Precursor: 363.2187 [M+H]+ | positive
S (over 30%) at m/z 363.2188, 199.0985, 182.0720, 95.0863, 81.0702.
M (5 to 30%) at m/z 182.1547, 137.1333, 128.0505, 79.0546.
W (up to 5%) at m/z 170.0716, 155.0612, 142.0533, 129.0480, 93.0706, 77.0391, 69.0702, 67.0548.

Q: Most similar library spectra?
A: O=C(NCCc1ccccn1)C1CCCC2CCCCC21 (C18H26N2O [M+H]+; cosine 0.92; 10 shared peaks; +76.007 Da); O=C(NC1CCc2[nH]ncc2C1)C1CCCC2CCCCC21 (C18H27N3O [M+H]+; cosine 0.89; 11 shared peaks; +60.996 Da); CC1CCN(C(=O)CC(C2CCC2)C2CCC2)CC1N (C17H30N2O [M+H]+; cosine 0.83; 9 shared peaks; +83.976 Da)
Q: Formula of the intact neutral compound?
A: C22H26N4O
Q: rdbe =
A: 12
Q: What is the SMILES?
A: N#Cc1cccc(-c2c[nH]c(CNC(=O)C3CCC4CCCCC4C3)n2)c1
Q: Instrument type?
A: Bruker timsTOF Pro 2
Q: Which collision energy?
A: 20/40/60 eV combined
Q: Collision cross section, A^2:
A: 204.2
